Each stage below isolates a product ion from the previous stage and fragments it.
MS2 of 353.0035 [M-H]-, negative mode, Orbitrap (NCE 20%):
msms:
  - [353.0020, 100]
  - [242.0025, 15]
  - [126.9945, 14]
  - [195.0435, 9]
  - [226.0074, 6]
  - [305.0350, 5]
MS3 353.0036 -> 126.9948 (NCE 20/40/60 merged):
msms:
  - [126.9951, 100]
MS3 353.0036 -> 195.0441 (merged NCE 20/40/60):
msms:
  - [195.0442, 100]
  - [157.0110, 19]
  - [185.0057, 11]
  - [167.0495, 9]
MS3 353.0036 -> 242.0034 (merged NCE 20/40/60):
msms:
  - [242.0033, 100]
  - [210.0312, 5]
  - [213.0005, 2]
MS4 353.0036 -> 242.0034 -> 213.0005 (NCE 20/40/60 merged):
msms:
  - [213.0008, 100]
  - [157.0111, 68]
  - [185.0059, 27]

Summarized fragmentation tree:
C19H10ClO3S- -(C6H3ClOS)-> C13H7O2-
C19H10ClO3S- -(C6H4Cl)-> C13H6O3S- -(CHO)-> C12H5O2S-
Candidate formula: C19H11ClO3S
Structure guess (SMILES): O=C1C([S+]([O-])c2ccc(Cl)cc2)=C(O)c2cccc3cccc1c23
